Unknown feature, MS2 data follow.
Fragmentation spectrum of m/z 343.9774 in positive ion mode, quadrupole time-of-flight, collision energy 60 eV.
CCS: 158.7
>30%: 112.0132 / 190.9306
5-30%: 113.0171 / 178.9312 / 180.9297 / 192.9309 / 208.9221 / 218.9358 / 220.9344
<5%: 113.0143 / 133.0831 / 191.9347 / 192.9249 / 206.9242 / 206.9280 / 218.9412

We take [M+H]+, so the intact neutral weighs 343.9774 - 1.0073 = 342.9701 Da.
Allowing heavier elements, C10H12BrF2NO3S fits at +3.5 ppm (RDBE 4).
With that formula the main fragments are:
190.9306 C6H2BrF2+, loss of C4H11NO3S
112.0132 C6H2F2+, loss of C4H11BrNO3S
The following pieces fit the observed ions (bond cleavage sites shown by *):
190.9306 *c1ccc(F)c(Br)c1F
112.0132 *c1ccc(F)c(*)c1F
The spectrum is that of 3-bromo-2,4-difluoro-N-[(2R)-1-hydroxybutan-2-yl]benzene-1-sulfonamide, C10H12BrF2NO3S, SMILES CCC(CO)NS(=O)(=O)c1ccc(F)c(Br)c1F.
